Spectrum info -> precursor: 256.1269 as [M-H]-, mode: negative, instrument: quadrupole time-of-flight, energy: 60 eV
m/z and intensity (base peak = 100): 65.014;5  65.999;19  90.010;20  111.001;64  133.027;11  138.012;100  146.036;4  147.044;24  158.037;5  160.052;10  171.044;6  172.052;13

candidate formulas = C12H17F2N3O (+0.8 ppm), C14H21ClFN (-1.9 ppm), C9H18F3N3O2 (-3.6 ppm); 9 CHNOPSFCl formulas within 10 ppm
formula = C12H17F2N3O
fragments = 160.052 C8H6N3O-; 147.044 C7H5N3O-; 146.036 C7H4N3O-; 138.012 C5HFN3O-; 133.027 C6H3N3O-; 90.010 C4N3-; 65.014 C3HN2-
smiles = O=C(c1c[nH]nc1C(F)F)N1CCCCCCC1
